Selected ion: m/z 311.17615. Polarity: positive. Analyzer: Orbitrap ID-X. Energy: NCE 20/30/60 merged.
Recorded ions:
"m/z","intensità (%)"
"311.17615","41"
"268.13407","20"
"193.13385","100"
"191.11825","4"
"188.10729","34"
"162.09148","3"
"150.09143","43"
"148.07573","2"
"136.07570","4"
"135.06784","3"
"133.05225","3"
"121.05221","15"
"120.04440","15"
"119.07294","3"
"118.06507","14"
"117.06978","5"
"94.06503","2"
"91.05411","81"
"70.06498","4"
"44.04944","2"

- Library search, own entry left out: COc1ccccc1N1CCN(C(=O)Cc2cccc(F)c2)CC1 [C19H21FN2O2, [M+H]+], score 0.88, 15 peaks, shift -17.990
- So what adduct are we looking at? [M+H]+
- Neutral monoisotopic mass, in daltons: 310.1681
- What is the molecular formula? C19H22N2O2
- Which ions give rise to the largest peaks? 268.13407 C17H18NO2+, 193.13385 C11H17N2O+, 188.10729 C12H14NO+, 150.09143 C9H12NO+, 91.05411 C7H7+
- Any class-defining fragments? 91.05411 = benzyl/tropylium
- What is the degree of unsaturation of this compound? 10
- What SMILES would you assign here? O(C)c1ccccc1N1CCN(C(=O)Cc2ccccc2)CC1
- So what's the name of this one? PTGR2-IN-1
